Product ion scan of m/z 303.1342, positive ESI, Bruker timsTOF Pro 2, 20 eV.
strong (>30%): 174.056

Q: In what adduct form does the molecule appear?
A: [M+H]+
Q: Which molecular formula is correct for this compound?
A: C16H18N2O4
Q: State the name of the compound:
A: 3-[N-cyclopropyl-1-(2-oxo-1,2,3,4-tetrahydroquinolin-6-yl)formamido]propanoic acid
Q: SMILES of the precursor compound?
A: O=C(O)CCN(C(=O)c1ccc2c(c1)CCC(=O)N2)C1CC1
